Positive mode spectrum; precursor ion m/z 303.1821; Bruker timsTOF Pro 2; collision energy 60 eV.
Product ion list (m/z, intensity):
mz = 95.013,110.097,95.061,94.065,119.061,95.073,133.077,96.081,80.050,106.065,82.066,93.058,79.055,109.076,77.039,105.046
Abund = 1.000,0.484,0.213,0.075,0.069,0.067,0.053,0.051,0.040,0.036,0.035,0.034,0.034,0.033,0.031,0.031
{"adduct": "[M+H]+", "formula": "C16H22N4O2", "smiles": "CN1CCCC(CNC(=O)c2ccoc2)C1c1ccnn1C"}
